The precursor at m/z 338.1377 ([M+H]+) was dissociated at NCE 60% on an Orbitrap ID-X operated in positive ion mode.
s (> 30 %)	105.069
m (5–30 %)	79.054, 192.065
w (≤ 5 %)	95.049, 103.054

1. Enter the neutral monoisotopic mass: 337.1314
2. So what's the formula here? C20H19NO4
3. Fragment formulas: 192.065 C10H10NO3+; 105.069 C8H9+; 79.054 C6H7+
4. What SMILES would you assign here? COC(=O)c1cc(OCc2ccccc2C)c2cc(OC)ccc2n1
